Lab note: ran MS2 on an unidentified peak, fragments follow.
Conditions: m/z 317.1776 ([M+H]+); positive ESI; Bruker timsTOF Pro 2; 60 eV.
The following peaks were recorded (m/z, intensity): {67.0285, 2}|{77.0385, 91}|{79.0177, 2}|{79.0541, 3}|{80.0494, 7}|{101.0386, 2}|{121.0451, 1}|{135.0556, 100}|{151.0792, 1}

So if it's [M+H]+, the molecule itself is 317.1776 - 1.0073 = 316.1703 Da.
Accurate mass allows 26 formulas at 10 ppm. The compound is C17H21FN4O (+1.2 ppm, 9 rings plus double bonds).
Sub-formulas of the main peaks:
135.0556 C7H7N2O+, loss of C10H15FN2
79.0541 C6H7+, loss of C11H15FN4O
77.0385 C6H5+, loss of C11H17FN4O; phenyl
Fragment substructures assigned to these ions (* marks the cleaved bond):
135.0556 *C(=O)c1cc(C2CC2)[nH]n1
79.0541 *c1cccc(*)c1
77.0385 *c1cccc(*)c1
These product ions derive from C1(c2cc(C(=O)NCC(c3cccc(F)c3)N(C)C)n[nH]2)CC1, molecular formula C17H21FN4O.
